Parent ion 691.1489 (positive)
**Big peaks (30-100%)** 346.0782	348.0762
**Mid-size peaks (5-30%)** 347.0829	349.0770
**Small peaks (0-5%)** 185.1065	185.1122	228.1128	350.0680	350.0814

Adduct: [2M+H]+
Formula: C17H16ClN3OS
Fragments: 346.0782 C17H17ClN3OS+
Smiles: Cn1c(C2CC2)nc2cc(CNC(=O)c3ccc(Cl)s3)ccc21
Name: 5-chloro-N-[(2-cyclopropyl-1-methyl-1H-1,3-benzodiazol-5-yl)methyl]thiophene-2-carboxamide
Instrument: Bruker timsTOF Pro 2
Collision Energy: 20/40/60 eV combined
Ccs: 239.8
